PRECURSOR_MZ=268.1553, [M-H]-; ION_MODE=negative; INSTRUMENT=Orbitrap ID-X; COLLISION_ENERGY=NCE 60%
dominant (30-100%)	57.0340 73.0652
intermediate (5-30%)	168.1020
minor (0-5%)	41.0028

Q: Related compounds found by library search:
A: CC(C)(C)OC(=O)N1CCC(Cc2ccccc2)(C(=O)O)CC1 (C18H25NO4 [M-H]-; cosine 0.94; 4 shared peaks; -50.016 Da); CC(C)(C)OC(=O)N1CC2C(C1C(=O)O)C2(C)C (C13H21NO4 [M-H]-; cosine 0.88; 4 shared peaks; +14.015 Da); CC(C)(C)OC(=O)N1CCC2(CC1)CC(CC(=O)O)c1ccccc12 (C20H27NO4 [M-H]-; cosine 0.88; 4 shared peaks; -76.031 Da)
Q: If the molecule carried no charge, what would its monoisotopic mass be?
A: 269.1627
Q: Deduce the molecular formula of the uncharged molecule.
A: C14H23NO4
Q: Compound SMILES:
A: CC(C)(C)OC(=O)N1CC(C(=O)O)C2(CCCC2)C1
